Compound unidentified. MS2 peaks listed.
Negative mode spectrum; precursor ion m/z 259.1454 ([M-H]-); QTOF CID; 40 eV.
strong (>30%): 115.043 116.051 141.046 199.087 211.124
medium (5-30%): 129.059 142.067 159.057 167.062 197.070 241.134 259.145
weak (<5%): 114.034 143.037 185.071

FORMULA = C15H20N2O2
SMILES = CC(C)C(C)(CO)NC(=O)c1ccc2[nH]ccc2c1
